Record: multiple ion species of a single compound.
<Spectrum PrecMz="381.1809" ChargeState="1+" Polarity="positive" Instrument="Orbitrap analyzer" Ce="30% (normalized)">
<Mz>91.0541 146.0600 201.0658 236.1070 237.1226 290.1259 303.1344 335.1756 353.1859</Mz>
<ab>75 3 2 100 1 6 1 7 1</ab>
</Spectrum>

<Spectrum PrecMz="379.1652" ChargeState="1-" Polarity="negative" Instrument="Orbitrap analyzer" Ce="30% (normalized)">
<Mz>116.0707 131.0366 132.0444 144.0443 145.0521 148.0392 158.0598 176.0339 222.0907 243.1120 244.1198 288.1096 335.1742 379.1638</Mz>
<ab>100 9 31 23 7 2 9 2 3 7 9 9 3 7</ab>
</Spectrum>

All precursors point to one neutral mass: 380.1736 from 381.1809 as [M+H]+; 380.1725 from 379.1652 as [M-H]-.
FORMULA: C22H24N2O4
FRAGMENTS: from the [M+H]+ precursor, 335.1756 C21H23N2O2+; 290.1259 C15H18N2O4+; 236.1070 C16H14NO+; 91.0541 C7H7+
SMILES: C(NC(=O)Cn1ccc2ccc(OCc3ccccc3)cc21)(C(=O)O)C(C)C
